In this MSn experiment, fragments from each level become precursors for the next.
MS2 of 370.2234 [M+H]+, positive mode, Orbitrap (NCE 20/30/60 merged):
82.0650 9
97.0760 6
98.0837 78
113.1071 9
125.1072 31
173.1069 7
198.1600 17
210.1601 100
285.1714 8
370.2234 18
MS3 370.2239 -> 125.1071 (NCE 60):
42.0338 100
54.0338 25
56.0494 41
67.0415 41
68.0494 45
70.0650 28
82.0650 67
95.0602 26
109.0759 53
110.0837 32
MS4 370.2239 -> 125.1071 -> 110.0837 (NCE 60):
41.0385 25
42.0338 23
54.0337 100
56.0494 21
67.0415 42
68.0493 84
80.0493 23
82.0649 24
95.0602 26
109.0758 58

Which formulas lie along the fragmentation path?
C20H28N5O2+ -(C13H15N3O2)-> C7H13N2+ -(CH3)-> C6H10N2+
Proposed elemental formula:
C20H27N5O2
Structure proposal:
CC(C(=O)NC1CC1)N1CCN(CCc2nc(-c3ccccc3)no2)CC1
